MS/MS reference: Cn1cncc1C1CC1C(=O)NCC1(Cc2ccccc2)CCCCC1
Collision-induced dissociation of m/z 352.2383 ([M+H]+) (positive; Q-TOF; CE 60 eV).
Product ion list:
strong (>30%): 107.061 [C6H7N2+] 121.076 [C7H9N2+]
medium (5-30%): 80.050 [C5H6N+] 91.055 [C7H7+] 94.066 [C6H8N+] 109.076 [C6H9N2+] 131.061 [C8H7N2+] 149.071 [C8H9N2O+] 260.176 [C15H22N3O+]
weak (<5%): 136.088 [C7H10N3+]
Ion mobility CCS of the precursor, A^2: 194.5
